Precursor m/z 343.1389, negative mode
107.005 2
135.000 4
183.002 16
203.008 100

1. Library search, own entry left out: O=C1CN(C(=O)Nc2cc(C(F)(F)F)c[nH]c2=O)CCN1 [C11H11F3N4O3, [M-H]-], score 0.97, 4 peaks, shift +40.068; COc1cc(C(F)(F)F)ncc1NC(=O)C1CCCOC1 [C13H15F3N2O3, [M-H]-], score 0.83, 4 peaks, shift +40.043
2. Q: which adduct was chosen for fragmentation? [M-H]-
3. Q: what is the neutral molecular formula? C15H19F3N4O2
4. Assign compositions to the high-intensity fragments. 203.008 C7H2F3N2O2-, 183.002 C7HF2N2O2-
5. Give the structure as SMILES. FC(F)(F)c1c[nH]c(=O)c(NC(=O)N2CCC23CCN(C)CC3)c1
6. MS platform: Bruker timsTOF Pro 2
7. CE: stepped 20/40/60 eV
8. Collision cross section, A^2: 181.7
